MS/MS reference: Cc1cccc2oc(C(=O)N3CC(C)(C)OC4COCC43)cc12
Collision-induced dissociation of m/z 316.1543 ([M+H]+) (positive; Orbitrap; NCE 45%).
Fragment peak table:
```
103.054 3 <C8H7+>
145.065 6
159.044 100 <C10H7O2+>
159.117 3
173.096 3
187.112 7
316.154 13 <C18H22NO4+>
```
